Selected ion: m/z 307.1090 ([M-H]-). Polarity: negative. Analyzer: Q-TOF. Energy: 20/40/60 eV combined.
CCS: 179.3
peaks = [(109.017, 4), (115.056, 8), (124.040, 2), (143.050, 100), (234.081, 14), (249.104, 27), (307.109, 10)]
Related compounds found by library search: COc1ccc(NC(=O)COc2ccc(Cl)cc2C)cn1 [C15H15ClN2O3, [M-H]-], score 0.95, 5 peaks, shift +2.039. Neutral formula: C18H16N2O3. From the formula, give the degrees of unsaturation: 12. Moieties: amide; methoxy; benzene ring; pyridine. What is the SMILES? COc1ccc(NC(=O)COc2ccc3ccccc3c2)cn1.
